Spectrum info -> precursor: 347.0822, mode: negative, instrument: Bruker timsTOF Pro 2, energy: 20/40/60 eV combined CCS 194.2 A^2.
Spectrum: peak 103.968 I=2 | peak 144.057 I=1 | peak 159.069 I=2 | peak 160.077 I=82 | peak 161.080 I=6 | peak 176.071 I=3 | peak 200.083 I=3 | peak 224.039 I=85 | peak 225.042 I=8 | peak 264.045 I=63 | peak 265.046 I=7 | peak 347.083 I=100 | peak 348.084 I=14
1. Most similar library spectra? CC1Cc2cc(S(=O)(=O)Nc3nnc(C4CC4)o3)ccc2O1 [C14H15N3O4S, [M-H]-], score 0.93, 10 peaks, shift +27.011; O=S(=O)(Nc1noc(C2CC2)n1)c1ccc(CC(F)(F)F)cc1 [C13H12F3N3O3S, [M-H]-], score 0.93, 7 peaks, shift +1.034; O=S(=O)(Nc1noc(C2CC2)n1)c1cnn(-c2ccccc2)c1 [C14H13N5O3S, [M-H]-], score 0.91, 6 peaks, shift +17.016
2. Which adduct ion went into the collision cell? [M-H]-
3. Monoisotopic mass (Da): 348.0892
4. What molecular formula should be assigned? C15H16N4O4S
5. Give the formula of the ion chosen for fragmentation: C15H15N4O4S-
6. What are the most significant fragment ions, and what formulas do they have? 264.045 C11H10N3O3S-, 224.039 C10H10NO3S-, 160.077 C10H10NO-
7. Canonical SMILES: O=C1CCCc2cc(S(=O)(=O)Nc3nnc(C4CC4)o3)ccc2N1
